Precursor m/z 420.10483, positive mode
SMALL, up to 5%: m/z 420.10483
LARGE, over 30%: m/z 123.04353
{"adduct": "[M+H]+", "formula": "C19H21N3O4S2", "fragments": "123.04353 C7H7O2+", "smiles": "Cc1cc(C(=O)N2CCN(c3nc4c(S(C)(=O)=O)cccc4s3)CC2)c(C)o1", "instrument": "Orbitrap ID-X", "collision_energy": "NCE 30"}
